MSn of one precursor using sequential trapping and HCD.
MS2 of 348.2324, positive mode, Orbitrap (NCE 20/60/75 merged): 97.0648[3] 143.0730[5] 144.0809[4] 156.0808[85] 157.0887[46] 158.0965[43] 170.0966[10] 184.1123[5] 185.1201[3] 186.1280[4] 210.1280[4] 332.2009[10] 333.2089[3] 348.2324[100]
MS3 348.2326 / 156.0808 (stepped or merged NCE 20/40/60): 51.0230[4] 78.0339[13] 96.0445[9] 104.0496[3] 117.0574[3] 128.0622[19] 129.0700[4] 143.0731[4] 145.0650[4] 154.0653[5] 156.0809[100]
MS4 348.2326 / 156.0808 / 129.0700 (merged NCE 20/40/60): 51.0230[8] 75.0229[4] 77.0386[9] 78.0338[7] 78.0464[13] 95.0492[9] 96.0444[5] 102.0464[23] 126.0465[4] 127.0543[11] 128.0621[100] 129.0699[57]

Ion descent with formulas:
C24H30NO+, minus C13H20O gives C11H10N+, minus CHN gives C10H9+
Q: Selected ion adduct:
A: [M+H]+
Q: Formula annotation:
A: C24H29NO
Q: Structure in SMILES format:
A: CC12CCC(=O)C=C1CCC1C2CCC2(C)C(c3cccnc3)=CCC12
